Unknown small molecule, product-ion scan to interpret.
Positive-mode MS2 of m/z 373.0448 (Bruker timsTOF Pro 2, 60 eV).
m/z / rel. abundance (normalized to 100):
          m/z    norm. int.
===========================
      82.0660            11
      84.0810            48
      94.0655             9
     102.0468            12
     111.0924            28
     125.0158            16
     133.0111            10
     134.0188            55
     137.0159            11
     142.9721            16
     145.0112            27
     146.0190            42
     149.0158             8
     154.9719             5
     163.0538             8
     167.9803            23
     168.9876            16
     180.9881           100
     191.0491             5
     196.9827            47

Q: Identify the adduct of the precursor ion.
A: [M+H]+
Q: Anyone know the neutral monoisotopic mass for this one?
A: 372.0369
Q: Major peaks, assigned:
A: 168.9876 C8H6ClS+; 146.0190 C9H6S+; 145.0112 C9H5S+; 111.0924 C6H11N2+; 84.0810 C5H10N+
Q: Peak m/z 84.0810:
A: C5H10N+
Q: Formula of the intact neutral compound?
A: C15H17ClN2O3S2
Q: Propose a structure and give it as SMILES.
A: Cc1sc2ccc(Cl)cc2c1S(=O)(=O)NC1CCCCNC1=O
